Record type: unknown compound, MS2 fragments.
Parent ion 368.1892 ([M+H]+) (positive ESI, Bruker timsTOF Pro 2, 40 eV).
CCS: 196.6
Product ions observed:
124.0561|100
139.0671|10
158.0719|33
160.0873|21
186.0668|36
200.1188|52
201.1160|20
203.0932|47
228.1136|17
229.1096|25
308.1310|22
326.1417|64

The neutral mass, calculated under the [M+H]+ assumption, is 368.1892 - 1.0073 = 367.1819 Da.
formula_candidates=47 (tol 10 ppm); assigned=C20H22FN5O; error=+3.0 ppm; rdbe=12
Fragment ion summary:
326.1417 C17H17FN5O+, loss of propene (C3H6)
203.0932 C10H11N4O+, loss of C10H12FN
200.1188 C12H14N3+, loss of C8H9FN2O
186.0668 C10H8N3O+, loss of C10H15FN2
124.0561 C7H7FN+, loss of C13H16N4O
Product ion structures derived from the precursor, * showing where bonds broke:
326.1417 *c1cc(C(=O)NC(C)c2ncccc2F)c2cnn(C(C)C)c2n1
203.0932 *NC(=O)c1cc(*)nc2c1cnn2C(C)C
200.1188 *c1cc(C2CC2)nc2c1cnn2C(C)C
124.0561 *C(C)c1ncccc1F
The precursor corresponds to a C20H22FN5O species with structure c1ccc(F)c(C(C)NC(=O)c2cc(C3CC3)nc3c2cnn3C(C)C)n1.
